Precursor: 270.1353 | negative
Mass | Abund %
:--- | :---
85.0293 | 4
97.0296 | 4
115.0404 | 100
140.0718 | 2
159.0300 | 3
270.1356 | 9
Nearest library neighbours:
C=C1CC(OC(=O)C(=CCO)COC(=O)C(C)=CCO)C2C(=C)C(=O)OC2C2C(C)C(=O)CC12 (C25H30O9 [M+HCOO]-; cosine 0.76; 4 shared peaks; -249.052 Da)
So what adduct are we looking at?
[M-H]-
What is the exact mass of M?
271.1420
Which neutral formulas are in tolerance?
C9H17F4N5 (+2.1 ppm), C13H21NO5 (+2.2 ppm), C14H17N5O (-2.7 ppm), C11H23F2NO2S (+3.0 ppm), C7H22N5O4P (+6.0 ppm); 13 CHNOPSFCl formulas within 10 ppm
Candidate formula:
C13H21NO5
Structure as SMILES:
CC(C)C1CN(C(=O)C2CCC(C(=O)O)O2)CCO1
Chemical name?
5-[2-(propan-2-yl)morpholine-4-carbonyl]oxolane-2-carboxylic acid
Instrument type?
Bruker timsTOF Pro 2
Collision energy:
40 eV
CCS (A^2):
165.1
